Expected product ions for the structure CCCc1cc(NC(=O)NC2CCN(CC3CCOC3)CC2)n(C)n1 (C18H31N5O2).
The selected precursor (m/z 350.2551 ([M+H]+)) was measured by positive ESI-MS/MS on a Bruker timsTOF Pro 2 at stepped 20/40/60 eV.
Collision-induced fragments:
x = [211.145,140.119,166.098,350.256,139.087,124.051,98.097,185.165,98.072,125.071,111.079,168.140,96.056,96.081,70.065,127.087,137.059]
relInt = [100,73,66,59,41,19,17,13,9,4,3,3,2,2,2,2,2]
CCS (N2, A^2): 195.2
